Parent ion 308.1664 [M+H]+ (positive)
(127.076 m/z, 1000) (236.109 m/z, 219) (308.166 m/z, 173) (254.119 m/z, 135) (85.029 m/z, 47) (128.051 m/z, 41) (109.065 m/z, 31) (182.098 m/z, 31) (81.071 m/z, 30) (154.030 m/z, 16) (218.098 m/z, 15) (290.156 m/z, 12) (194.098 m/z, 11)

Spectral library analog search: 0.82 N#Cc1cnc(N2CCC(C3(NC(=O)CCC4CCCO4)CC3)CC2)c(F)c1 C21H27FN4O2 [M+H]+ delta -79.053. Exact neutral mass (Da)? 307.1584. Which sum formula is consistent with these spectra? C17H22FNO3. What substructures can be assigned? amide; benzene ring; aryl fluoride. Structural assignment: O=C(CCC1CCCO1)Nc1ccc(F)cc1OCC1CC1. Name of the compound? N-[2-(cyclopropylmethoxy)-4-fluorophenyl]-3-(oxolan-2-yl)propanamide. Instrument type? Bruker timsTOF Pro 2. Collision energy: 20 eV.
